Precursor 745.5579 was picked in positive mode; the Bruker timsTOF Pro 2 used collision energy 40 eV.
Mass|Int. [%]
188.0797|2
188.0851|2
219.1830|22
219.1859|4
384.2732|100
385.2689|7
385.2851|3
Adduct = [2M+Na]+
Formula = C20H35N5O
Fragments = 384.2732 C20H35N5NaO+; 219.1830 C12H24N2Na+
Groups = tertiary amine; urea; pyrazole
Smiles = CC(C)Cn1cc(NC(=O)N2CCCN(CC3CCCCC3)CC2)cn1
Name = 4-(cyclohexylmethyl)-N-[1-(2-methylpropyl)-1H-pyrazol-4-yl]-1,4-diazepane-1-carboxamide
